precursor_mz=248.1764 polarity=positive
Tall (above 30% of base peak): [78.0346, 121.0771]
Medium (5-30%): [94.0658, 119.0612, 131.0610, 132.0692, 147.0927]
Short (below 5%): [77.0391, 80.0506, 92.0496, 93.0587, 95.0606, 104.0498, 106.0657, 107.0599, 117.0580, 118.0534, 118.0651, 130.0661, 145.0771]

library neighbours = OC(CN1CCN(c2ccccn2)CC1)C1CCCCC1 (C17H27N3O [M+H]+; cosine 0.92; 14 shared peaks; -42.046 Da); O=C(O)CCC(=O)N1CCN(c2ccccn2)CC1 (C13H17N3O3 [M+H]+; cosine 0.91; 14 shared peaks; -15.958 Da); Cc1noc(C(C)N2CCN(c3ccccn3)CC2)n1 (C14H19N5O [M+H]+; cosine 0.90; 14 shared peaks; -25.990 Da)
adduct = [M+H]+
candidate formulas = C11H22FN3O2 (-1.9 ppm), C14H21N3O (+2.7 ppm), C12H26NO2P (-4.0 ppm), C13H26ClNO (-4.7 ppm), C7H18FN9 (+8.9 ppm)
formula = C14H21N3O
smiles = OC(CN1CCN(c2ccccn2)CC1)C1CC1
instrument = Bruker timsTOF Pro 2
collision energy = 60 eV
ccs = 159.0
